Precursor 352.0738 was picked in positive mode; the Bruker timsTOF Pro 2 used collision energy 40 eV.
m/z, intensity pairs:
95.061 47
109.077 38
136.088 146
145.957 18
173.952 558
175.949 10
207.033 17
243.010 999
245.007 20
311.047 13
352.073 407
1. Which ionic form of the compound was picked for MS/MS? [M+H]+
2. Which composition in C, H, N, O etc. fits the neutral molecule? C15H15Cl2N5O
3. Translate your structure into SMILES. c1(Cl)cncc(Cl)c1C(=O)N1CCN(c2ccnc(C)n2)CC1
